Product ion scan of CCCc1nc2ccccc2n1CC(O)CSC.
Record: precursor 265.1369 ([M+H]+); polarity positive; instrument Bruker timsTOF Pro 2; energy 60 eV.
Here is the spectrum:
Peak m/z: 132.068, 131.061, 145.076, 159.092, 92.050, 119.061, 161.107, 104.050, 157.077, 173.107
norm. int.: 100, 58, 17, 15, 8, 8, 7, 7, 4, 3
assignment: C8H8N2+, C8H7N2+, C9H9N2+, C10H11N2+, -, C7H7N2+, C10H13N2+, -, C10H9N2+, C11H13N2+
Collision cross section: 161.9
